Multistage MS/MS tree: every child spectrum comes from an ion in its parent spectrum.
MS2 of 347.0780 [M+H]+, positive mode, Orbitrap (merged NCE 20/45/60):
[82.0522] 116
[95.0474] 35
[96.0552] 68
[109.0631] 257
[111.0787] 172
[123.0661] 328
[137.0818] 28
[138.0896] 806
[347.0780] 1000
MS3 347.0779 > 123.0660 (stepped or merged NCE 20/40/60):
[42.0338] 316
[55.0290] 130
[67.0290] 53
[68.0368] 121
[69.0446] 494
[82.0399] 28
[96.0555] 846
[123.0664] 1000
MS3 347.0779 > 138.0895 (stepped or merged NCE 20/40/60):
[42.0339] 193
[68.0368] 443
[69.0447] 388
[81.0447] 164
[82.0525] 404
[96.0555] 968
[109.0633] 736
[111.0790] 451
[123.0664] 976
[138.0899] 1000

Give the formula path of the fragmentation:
C13H14F3N4O2S+ -(C8H7F3O2S)-> C5H7N4+
C13H14F3N4O2S+ -(C7H4F3O2S)-> C6H10N4+
{"formula": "C13H13F3N4O2S", "smiles": "c1ccc(S(=O)(=O)Nc2cnc(N(C)C)nc2)cc1C(F)(F)F"}
